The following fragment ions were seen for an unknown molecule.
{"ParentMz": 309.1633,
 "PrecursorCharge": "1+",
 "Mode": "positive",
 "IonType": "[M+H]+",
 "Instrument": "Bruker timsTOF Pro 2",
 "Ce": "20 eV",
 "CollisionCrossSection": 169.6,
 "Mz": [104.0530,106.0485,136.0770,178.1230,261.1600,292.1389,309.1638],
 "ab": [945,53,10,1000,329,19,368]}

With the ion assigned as [M+H]+, the free molecule has mass 309.1633 - 1.0073 = 308.1560.
Of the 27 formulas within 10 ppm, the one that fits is C16H24N2O2S (+0.6 ppm, RDBE 6).
Taking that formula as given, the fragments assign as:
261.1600 C15H21N2O2+, loss of methanethiol (CH4S)
178.1230 C11H16NO+, loss of C5H9NOS
104.0530 C4H10NS+, loss of C12H15NO2
Fragment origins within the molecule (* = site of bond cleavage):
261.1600 *CCC(N)C(=O)N1CCOC(Cc2ccccc2)C1
178.1230 *N1CCOC(Cc2ccccc2)C1
104.0530 *C(N)CCSC
Note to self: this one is C1C(Cc2ccccc2)OCCN1C(=O)C(N)CCSC, C16H24N2O2S.
